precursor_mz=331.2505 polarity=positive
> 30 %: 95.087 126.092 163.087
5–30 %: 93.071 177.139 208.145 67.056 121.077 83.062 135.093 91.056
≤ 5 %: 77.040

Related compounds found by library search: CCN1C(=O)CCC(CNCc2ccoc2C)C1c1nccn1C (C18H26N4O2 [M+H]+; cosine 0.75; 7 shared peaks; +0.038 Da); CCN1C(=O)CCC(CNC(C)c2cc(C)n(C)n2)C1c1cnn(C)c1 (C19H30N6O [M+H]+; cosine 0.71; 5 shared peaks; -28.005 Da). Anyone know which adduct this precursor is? [M+H]+. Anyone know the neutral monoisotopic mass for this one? 330.2420. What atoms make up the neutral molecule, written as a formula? C19H30N4O. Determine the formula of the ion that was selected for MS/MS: C19H31N4O+. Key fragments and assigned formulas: 163.087 C9H11N2O+, 126.092 C7H12NO+, 95.087 C7H11+. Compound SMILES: C1CC(CNC(C2CC2)C2CC2)C(c2nccn2C)N(CC)C1=O. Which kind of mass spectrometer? Bruker timsTOF Pro 2. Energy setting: 40 eV. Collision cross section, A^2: 181.5.
